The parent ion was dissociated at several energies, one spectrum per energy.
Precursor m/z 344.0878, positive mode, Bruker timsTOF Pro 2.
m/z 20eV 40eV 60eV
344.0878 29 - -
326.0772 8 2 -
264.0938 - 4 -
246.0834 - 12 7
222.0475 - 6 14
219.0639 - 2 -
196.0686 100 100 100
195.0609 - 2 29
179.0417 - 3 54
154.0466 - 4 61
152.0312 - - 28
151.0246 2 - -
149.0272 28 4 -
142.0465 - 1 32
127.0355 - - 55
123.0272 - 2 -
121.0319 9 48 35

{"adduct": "[M+H]+", "fragments": "246.0834 C13H10F2N3+; 222.0475 C10H6F2N3O+; 196.0686 C9H8F2N3+; 179.0417 C9H5F2N2+; 149.0272 C5H9O3S+; 121.0319 C4H9O2S+", "formula": "C14H15F2N3O3S", "smiles": "c1(-c2cccc(F)c2F)cc(NC(=O)CCCS(C)(=O)=O)[nH]n1", "name": "N-[3-(2,3-difluorophenyl)-1H-pyrazol-5-yl]-4-methanesulfonylbutanamide"}
